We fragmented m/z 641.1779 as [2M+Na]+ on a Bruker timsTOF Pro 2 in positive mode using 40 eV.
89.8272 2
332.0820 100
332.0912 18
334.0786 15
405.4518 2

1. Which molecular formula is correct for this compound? C17H15N3OS
